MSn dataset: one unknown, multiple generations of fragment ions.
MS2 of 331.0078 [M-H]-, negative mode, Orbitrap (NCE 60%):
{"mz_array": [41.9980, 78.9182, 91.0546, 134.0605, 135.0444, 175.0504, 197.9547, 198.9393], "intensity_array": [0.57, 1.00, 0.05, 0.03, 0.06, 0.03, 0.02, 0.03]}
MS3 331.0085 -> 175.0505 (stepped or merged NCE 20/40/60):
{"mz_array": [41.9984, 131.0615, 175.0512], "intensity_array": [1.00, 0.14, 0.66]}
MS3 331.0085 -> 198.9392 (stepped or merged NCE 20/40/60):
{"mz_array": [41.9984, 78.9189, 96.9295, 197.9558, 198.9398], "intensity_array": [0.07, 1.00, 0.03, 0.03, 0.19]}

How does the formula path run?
C15H12BrN2O2- -(C6H5Br)-> C9H7N2O2-
Question: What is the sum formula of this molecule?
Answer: C15H13BrN2O2
Question: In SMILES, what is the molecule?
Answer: Cc1cccc(C(=O)NNC(=O)c2cccc(Br)c2)c1
